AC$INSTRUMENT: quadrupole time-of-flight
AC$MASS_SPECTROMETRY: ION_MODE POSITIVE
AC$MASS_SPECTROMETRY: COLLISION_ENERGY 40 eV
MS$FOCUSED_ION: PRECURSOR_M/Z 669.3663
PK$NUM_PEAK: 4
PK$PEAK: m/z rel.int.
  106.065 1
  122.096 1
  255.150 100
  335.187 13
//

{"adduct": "[2M+H]+", "formula": "C20H22N4O", "smiles": "CCN(C(=O)Cc1ccc(NCc2ncc[nH]2)cc1)c1ccccc1"}
